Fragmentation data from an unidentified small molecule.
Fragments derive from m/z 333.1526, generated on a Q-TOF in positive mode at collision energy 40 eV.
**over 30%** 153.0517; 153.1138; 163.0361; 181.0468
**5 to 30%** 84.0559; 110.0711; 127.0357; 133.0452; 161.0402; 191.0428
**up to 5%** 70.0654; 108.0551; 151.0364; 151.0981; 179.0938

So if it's [M+H]+, the molecule itself is 333.1526 - 1.0073 = 332.1453 Da.
The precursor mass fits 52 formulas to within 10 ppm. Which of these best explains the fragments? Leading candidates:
C12H24N6OS2 +0.1 ppm, 93%
C12H16N10O2 -1.3 ppm, 95%
C17H18F2N4O +1.4 ppm, 100%
C11H20N6O6 +2.7 ppm, 92%
Result: C17H18F2N4O explains the most MS/MS signal at +1.4 ppm, RDBE 10.
Candidate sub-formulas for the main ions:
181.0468 C10H7F2O+, loss of C7H12N4
163.0361 C10H5F2+, loss of C7H14N4O
161.0402 C10H6FO+, loss of C7H13FN4
153.1138 C7H13N4+, loss of C10H6F2O
153.0517 C9H7F2+, loss of C8H12N4O
133.0452 C9H6F+, loss of C8H13FN4O
127.0357 C7H5F2+, loss of C10H14N4O
110.0711 C5H8N3+, loss of C12H11F2NO
84.0559 C3H6N3+, loss of C14H13F2NO
Bond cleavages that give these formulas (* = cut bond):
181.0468 *C(=O)C1CC1c1ccc(F)cc1F
153.1138 *N1CCN(c2ncc[nH]2)CC1
153.0517 *C1CC1c1ccc(F)cc1F
127.0357 *C(*)c1ccc(F)cc1F
Compound: rac-1-[(1R,2R)-2-(2,4-difluorophenyl)cyclopropanecarbonyl]-4-(1H-imidazol-2-yl)piperazine. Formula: C17H18F2N4O. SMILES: O=C(C1CC1c1ccc(F)cc1F)N1CCN(c2ncc[nH]2)CC1.
